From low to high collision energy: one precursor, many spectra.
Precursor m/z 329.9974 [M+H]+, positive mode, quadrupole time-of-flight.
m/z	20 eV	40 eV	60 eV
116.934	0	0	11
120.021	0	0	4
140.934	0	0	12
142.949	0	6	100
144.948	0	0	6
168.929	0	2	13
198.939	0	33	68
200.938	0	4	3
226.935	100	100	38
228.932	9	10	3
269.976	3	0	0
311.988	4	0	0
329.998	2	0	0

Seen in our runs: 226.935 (C8H4BrO3+) tops the low-energy scan, 142.949 (C5H4Br+) tops the high-energy scan.
fragments	226.935 C8H4BrO3+, 198.939 C7H4BrO2+, 168.929 C6H2BrO+, 142.949 C5H4Br+, 140.934 C5H2Br+
formula	C12H12BrNO5
smiles	CC(CC(=O)O)NC(=O)c1cc2c(cc1Br)OCO2
name	3-[(6-bromo-1,3-dioxaindan-5-yl)formamido]butanoic acid
